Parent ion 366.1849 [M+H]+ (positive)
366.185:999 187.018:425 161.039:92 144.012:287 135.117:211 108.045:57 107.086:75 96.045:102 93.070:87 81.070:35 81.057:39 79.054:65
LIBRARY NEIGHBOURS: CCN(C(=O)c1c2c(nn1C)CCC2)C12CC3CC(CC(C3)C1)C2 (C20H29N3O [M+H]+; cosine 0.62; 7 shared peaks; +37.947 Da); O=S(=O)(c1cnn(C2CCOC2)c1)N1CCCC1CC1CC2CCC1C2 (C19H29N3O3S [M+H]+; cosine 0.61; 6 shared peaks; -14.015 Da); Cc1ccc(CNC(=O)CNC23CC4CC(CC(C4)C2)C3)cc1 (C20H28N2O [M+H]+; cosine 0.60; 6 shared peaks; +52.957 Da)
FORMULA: C18H27N3O3S
FRAGMENTS: 144.012 C5H6NO2S+; 135.117 C10H15+; 108.045 C6H6NO+; 107.086 C8H11+; 93.070 C7H9+; 81.070 C6H9+; 81.057 C5H7N+; 79.054 C6H7+
SMILES: Cn1cc(S(N)(=O)=O)cc1C(=O)NCCC12CC3CC(CC(C3)C1)C2
INSTRUMENT: Bruker timsTOF Pro 2
COLLISION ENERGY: 20/40/60 eV combined
CCS: 199.3
